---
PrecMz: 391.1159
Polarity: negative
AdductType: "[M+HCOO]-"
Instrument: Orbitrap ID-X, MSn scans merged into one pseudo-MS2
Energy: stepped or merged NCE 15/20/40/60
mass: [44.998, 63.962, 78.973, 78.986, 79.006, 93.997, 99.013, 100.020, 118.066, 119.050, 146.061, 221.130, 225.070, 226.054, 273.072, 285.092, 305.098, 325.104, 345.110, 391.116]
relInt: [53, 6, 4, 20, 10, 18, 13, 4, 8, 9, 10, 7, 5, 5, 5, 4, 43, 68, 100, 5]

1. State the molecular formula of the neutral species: C12H21F3N2O4S
2. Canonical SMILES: COC1(CNC(=O)CCC(F)(F)F)CCN(S(C)(=O)=O)CC1
